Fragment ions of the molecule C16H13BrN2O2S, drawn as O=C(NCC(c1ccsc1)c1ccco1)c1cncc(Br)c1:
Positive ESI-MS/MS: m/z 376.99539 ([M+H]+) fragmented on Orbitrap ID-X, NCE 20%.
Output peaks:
- Strong (30-100%): 376.99457 [C16H14BrN2O2S+] / 177.03662 [C10H9OS+]
- Medium (5-30%): 308.96884 [C12H10BrN2OS+] / 200.96556 [C6H6BrN2O+] / 183.93909 [C6H3BrNO+] / 109.01047 [C6H5S+]
- Weak (0-5%): 149.04175 [C9H9S+] / 93.03326 [C6H5O+]
